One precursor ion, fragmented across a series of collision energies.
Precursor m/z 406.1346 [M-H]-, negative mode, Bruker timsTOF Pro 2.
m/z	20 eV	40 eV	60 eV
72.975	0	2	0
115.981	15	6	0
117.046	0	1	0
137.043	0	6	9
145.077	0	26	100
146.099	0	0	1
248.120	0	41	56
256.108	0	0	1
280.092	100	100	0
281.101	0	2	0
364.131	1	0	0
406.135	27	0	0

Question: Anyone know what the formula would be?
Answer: C21H21N5O2S
Question: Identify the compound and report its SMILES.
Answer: c1(SCC(=O)N2CCNC2=O)nnc(-c2ccccc2)n1-c1ccc(C)c(C)c1
